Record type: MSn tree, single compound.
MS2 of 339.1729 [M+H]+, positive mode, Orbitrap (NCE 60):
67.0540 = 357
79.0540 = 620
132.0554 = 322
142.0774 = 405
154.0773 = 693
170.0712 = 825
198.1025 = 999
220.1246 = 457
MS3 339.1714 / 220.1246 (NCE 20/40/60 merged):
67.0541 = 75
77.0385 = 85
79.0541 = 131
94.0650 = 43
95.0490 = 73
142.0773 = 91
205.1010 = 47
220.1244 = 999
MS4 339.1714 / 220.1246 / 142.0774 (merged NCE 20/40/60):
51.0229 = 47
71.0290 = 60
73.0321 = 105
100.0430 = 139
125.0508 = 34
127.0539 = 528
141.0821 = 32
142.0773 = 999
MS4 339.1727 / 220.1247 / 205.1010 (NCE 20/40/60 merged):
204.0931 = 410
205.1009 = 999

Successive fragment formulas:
C18H20FN6+, minus C6H5N3 gives C12H15FN3+, minus C6H6 gives C6H9FN3+
C18H20FN6+, minus C6H5N3 gives C12H15FN3+, minus CH3 gives C11H12FN3+
1. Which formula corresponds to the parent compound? C18H19FN6
2. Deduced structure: CCc1ncnc(N2CCC3CN(c4ccc(C#N)cn4)CC32)c1F
